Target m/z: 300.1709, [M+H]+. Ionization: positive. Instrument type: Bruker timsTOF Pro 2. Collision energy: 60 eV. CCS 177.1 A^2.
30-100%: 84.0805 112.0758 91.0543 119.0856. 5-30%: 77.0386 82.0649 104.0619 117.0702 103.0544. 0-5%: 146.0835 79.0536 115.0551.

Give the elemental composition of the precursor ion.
C17H22N3O2+
Can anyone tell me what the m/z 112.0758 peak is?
C6H10NO+
Interpret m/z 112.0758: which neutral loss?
C11H12N2O
Neutral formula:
C17H21N3O2
Elucidated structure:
Cc1cc(C)cc(Cc2noc(C3CCCC(=O)N3C)n2)c1
